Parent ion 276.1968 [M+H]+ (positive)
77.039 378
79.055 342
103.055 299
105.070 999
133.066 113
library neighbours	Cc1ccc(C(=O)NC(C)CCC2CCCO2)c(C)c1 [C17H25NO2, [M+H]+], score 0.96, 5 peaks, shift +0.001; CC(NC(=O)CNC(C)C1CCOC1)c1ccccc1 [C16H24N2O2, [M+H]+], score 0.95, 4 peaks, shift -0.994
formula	C17H25NO2
precursor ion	C17H26NO2+
fragments	105.070 C8H9+; 79.055 C6H7+; 77.039 C6H5+
smiles	CCCC1(O)CCN(C(=O)c2c(C)cccc2C)CC1
instrument	Bruker timsTOF Pro 2
collision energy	60 eV
